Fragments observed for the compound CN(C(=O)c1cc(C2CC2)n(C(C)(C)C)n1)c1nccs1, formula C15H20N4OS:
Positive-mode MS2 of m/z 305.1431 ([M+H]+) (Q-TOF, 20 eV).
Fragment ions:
Intense: 135.056 [C7H7N2O+]; 191.119 [C11H15N2O+]; 249.081 [C11H13N4OS+]
Moderate: 115.033 [C4H7N2S+]; 305.144 [C15H21N4OS+]
